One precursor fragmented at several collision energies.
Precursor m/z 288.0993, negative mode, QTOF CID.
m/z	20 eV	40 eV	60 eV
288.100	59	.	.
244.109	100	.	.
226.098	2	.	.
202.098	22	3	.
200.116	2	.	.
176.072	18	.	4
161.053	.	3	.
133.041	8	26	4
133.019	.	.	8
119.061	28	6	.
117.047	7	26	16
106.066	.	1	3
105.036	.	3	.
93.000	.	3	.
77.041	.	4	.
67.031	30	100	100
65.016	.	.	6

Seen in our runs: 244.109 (C13H14N3O2-) tops the low-energy scan, 67.031 (C3H3N2-) tops the high-energy scan.
1. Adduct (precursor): [M-H]-
2. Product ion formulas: 244.109 C13H14N3O2-, 202.098 C11H12N3O-, 176.072 C10H10NO2-, 133.041 C7H5N2O-, 119.061 C7H7N2-, 117.047 C7H5N2-, 67.031 C3H3N2-
3. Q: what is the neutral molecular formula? C14H15N3O4
4. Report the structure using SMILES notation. O=C(O)c1cnn(C2CCCN(C(=O)c3ccco3)C2)c1
5. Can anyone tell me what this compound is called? 1-[1-(furan-2-carbonyl)piperidin-3-yl]-1H-pyrazole-4-carboxylic acid
